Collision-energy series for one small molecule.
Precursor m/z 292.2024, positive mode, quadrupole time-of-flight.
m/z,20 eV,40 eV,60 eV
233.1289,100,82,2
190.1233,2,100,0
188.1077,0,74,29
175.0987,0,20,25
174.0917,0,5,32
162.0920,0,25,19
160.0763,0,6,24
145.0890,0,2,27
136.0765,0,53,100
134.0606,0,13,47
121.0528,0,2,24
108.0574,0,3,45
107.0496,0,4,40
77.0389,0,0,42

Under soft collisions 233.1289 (C13H17N2O2+) leads; under hard collisions 136.0765 (C8H10NO+) leads.
Question: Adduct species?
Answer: [M+H]+
Question: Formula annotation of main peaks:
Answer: 233.1289 C13H17N2O2+; 190.1233 C12H16NO+; 188.1077 C12H14NO+; 175.0987 C11H13NO+; 174.0917 C11H12NO+; 162.0920 C10H12NO+; 160.0763 C10H10NO+; 145.0890 C10H11N+
Question: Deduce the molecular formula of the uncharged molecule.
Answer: C16H25N3O2
Question: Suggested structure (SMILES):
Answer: CC(C)NC(=O)NCC1CCN(c2cccc(OC)c2)C1
